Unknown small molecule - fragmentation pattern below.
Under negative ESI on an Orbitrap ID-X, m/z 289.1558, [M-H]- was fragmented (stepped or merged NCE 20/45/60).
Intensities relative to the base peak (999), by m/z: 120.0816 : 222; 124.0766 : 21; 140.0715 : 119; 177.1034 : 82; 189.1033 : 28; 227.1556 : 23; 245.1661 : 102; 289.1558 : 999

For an [M-H]- ion, the uncharged species has mass 289.1558 + 1.0073 = 290.1631 Da.
7 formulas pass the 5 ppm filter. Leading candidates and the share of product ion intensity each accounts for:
C16H22N2O3 +0.1 ppm, 100%
C10H23N6O2P +3.7 ppm, 79%
C13H23FN2O4 -3.8 ppm, 78%
The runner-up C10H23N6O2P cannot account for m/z 227.1556, which C16H22N2O3 explains as C15H19N2-.
Formula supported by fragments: C16H22N2O3, +0.1 ppm, RDBE 7.
Top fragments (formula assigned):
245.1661 C15H21N2O-, loss of carbon dioxide (CO2)
177.1034 C10H13N2O-, loss of C6H8O2
140.0715 C7H10NO2-, loss of C9H11NO
120.0816 C8H10N-, loss of C8H11NO3
Fragment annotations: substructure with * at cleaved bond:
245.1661 *C1CCN(CC(=O)Nc2ccc(C)cc2C)CC1
177.1034 *N(*)CC(=O)Nc1ccc(C)cc1C
140.0715 *CN1CCC(C(=O)O)CC1
120.0816 *Nc1ccc(C)cc1C
Structure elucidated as Cc1ccc(NC(=O)CN2CCC(C(=O)O)CC2)c(C)c1; its formula is C16H22N2O3.
